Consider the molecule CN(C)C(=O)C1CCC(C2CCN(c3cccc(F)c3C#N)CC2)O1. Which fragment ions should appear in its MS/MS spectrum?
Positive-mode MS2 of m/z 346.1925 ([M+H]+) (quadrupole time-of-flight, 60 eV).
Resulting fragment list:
strong (>30%): 149.051 [C8H6FN2+]
medium (5-30%): 72.044 [C3H6NO+] 77.038 [C6H5+] 79.054 [C6H7+] 81.069 [C6H9+] 91.054 [C7H7+] 93.070 [C7H9+] 95.029 [C6H4F+] 102.034 [C7H4N+] 107.085 [C8H11+] 122.040 [C7H5FN+] 147.036 [C8H4FN2+] 163.067 [C9H8FN2+] 185.064 [C12H8FN+] 186.068 199.074 200.082 201.085 [C12H10FN2+] 212.086 213.085 [C13H10FN2+]
